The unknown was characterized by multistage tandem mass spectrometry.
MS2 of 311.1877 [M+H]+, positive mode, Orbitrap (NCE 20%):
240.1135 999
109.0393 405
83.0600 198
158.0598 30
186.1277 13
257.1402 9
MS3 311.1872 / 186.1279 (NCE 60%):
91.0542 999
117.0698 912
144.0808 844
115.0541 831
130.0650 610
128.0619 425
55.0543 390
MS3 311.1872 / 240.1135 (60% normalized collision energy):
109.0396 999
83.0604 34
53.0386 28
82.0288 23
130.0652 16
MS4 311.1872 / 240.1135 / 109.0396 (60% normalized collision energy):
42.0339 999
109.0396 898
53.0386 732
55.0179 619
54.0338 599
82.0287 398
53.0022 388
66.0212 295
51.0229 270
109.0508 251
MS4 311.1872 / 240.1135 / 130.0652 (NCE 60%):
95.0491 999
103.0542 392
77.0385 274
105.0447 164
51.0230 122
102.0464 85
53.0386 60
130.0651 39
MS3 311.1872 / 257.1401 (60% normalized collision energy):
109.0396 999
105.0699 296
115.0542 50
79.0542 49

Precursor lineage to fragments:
C18H23N4O+, minus C5H7N3O gives C13H16N+
C18H23N4O+, minus C4H9N gives C14H14N3O+, minus C9H9N gives C5H5N2O+
C18H23N4O+, minus C4H9N gives C14H14N3O+, minus C5H6N2O gives C9H8N+
C18H23N4O+, minus C4H6 gives C14H17N4O+
formula: C18H22N4O
smiles: Cn1cc(C(=O)Nc2ccc(C3CC3NCC3CC3)cc2)cn1
